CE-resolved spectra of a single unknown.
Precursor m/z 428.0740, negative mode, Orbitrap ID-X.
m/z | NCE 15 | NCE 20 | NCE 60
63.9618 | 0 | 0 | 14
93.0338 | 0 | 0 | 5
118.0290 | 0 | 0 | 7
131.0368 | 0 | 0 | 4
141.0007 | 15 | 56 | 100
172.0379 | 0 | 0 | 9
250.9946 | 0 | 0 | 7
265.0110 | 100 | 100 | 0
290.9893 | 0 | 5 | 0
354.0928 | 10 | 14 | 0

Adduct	[M-H]-
Formula	C20H19N3O4S2
Smiles	CCOc1ccc(NC(=O)CSc2ccc(S(=O)(=O)c3ccccc3)nn2)cc1
Name	2-{[6-(BENZENESULFONYL)PYRIDAZIN-3-YL]SULFANYL}-N-(4-ETHOXYPHENYL)ACETAMIDE
